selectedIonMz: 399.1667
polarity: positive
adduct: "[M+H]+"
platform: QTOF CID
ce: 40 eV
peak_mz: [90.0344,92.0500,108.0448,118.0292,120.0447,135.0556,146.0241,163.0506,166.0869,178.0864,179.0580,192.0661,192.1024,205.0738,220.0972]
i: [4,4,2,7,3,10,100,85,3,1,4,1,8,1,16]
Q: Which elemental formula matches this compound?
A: C20H22N4O5
Q: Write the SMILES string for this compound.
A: COc1cc(OC)cc(N2CCC(NC(=O)c3cccc(NC(N)=O)c3)C2=O)c1
Q: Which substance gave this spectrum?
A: 3-(carbamoylamino)-N-[1-(3,5-dimethoxyphenyl)-2-oxopyrrolidin-3-yl]benzamide
